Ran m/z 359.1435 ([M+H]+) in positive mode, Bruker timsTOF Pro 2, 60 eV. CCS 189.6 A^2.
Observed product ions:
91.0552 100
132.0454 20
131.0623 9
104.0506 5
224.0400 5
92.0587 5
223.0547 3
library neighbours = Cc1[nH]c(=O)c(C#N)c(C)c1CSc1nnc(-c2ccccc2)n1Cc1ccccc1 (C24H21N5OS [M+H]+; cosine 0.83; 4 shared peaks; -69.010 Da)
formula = C19H22N2O3S
smiles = CCN(Cc1ccccc1)C(=O)c1ccc(N2CCCS2(=O)=O)cc1
